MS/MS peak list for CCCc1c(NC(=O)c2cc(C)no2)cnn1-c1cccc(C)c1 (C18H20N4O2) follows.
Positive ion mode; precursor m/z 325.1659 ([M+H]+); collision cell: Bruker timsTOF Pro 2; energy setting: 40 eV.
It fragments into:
82.0291,85.3 (C4H4NO+);91.0546,56.3 (C7H7+);110.0239,17.6 (C5H4NO2+);118.0654,50.6;131.0730,18.8;144.0807,24.2;157.0838,39.7;158.0920,26.3;160.1123,100.0;171.0901,22.1 (C11H11N2+);172.1025,37.9;183.0918,22.5 (C12H11N2+);184.0934,28.5;186.1039,29.6 (C11H12N3+);187.1122,48.6;199.1220,43.6 (C13H15N2+);200.0819,34.8 (C11H10N3O+);200.1193,27.5 (C12H14N3+);213.0901,40.0;242.1289,81.5 (C14H16N3O+)
